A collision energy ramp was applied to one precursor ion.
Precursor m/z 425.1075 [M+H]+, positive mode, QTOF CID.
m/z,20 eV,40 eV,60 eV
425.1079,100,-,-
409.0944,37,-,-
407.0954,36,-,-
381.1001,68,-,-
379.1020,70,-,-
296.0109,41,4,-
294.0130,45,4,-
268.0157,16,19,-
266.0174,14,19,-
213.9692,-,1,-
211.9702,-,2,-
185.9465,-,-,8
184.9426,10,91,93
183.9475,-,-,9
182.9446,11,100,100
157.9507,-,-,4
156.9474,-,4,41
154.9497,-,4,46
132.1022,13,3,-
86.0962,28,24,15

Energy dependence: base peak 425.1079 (C19H26BrN2O4+) at low CE -> 182.9446 (C7H4BrO+) at high CE.
fragments	407.0954 C19H24BrN2O3+; 379.1020 C18H24BrN2O2+; 294.0130 C13H13BrNO2+; 266.0174 C12H13BrNO+; 182.9446 C7H4BrO+; 154.9497 C6H4Br+; 132.1022 C6H14NO2+; 86.0962 C5H12N+
formula	C19H25BrN2O4
smiles	C(C)CC(C)(NC(=O)C1CCN(C(=O)c2ccc(Br)cc2)CC1)C(=O)O
